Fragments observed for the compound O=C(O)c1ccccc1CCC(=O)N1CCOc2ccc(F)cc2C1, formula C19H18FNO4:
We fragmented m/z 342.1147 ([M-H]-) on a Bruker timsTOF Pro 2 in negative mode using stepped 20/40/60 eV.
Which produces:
> 30 %: 174.093 [C11H12NO-], 218.082 [C12H12NO3-], 342.115 [C19H17FNO4-]
5–30 %: 103.055 [C8H7-], 111.025 [C6H4FO-], 124.033 [C7H5FO-], 131.051 [C9H7O-], 166.068 [C9H9FNO-]
≤ 5 %: 147.082
